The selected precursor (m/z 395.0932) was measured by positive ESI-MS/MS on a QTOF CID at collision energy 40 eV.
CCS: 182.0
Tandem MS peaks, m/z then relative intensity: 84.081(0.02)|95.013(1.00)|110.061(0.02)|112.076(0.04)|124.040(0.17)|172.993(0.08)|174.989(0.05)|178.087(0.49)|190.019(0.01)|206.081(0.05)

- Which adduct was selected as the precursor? [M+H]+
- Formula: C19H20Cl2N2O3
- Give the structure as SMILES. O=C(NCCc1ccc(Cl)cc1Cl)C1CCN(C(=O)c2ccco2)CC1
